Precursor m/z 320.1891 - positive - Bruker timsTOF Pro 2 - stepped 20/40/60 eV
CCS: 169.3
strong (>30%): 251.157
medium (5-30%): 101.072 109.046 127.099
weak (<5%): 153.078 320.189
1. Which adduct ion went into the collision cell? [M+H]+
2. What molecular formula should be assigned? C16H22FN5O
3. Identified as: 1-[2-(4-fluorophenyl)-2-methylpropyl]-3-[1-(1H-1,2,4-triazol-1-yl)propan-2-yl]urea
4. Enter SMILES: CC(Cn1cncn1)NC(=O)NCC(C)(C)c1ccc(F)cc1
